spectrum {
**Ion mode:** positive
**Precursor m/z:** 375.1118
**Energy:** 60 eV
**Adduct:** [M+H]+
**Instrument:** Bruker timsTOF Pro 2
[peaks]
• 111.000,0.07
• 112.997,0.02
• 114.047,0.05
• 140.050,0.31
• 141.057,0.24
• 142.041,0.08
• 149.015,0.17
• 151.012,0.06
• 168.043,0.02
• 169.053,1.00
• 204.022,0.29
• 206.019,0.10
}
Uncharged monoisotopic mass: 374.1033
Precursor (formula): C19H20ClN2O4+
What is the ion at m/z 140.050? C10H6N+
Q: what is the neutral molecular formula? C19H19ClN2O4
Structure, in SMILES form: O=C(c1cc(Oc2ccccc2Cl)ccn1)N(C1CC1)C1COCC1O
